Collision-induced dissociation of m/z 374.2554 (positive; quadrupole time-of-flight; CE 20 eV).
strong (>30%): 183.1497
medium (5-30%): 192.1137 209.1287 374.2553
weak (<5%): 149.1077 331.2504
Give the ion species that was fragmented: [M+H]+
Monoisotopic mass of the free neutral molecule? 373.2478
Elemental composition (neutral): C20H31N5O2
Assign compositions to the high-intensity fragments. 209.1287 C11H17N2O2+; 192.1137 C10H14N3O+; 183.1497 C10H19N2O+; 149.1077 C9H13N2+
Best-matching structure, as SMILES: O=C(NCc1ccn(C2CCCC2)n1)N1CCCC(C(=O)N2CCCC2)C1
